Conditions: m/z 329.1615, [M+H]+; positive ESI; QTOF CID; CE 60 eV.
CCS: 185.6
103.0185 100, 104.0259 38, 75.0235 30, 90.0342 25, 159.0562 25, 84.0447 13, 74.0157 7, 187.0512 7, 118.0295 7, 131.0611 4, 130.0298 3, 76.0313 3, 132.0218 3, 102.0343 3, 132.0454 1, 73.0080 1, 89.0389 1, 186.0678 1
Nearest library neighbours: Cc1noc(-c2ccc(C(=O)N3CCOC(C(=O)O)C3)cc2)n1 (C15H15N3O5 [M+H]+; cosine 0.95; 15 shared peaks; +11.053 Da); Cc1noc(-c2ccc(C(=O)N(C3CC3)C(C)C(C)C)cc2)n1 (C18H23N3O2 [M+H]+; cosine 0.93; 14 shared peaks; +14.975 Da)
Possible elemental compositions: C10H26ClN6O2P (-0.4 ppm), C17H20N4O3 (+2.1 ppm), C16H25ClN2O3 (-3.5 ppm); 43 CHNOPSFCl formulas within 10 ppm
What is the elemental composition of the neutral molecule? C17H20N4O3
What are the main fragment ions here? 187.0512 C10H7N2O2+, 159.0562 C9H7N2O+, 118.0295 C7H4NO+, 103.0185 C7H3O+, 90.0342 C6H4N+, 84.0447 C4H6NO+, 75.0235 C6H3+, 74.0157 C6H2+
What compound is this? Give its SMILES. Cc1noc(-c2ccc(C(=O)NC3CCN(C(C)C)C3=O)cc2)n1
